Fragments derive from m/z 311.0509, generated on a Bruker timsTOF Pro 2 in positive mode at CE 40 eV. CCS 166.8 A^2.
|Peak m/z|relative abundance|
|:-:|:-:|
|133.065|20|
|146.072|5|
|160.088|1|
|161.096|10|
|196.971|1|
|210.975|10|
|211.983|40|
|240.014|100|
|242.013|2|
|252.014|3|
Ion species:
[M+H]+
Proposed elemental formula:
C12H15BrN4O
Label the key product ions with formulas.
240.014 C9H11BrN3+, 211.983 C7H7BrN3+
Compound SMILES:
CCn1c(NC(=O)CNC)nc2ccc(Br)cc21
